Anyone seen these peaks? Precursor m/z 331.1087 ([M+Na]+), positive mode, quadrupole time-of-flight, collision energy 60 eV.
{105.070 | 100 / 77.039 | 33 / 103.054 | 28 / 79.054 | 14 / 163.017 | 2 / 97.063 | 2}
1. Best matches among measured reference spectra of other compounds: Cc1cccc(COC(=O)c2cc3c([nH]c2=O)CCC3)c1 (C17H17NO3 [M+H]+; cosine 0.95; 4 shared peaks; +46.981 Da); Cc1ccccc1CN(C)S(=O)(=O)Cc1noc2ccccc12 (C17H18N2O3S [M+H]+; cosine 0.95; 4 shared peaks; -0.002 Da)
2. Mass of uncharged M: 308.1195
3. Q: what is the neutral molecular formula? C15H20N2O3S
4. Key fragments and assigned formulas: 105.070 C8H9+; 103.054 C8H7+; 79.054 C6H7+; 77.039 C6H5+
5. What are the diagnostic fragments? 77.039 = phenyl
6. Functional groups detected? sulfone; benzene ring
7. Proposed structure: Cc1ccccc1CS(=O)(=O)Cc1noc(C(C)(C)C)n1
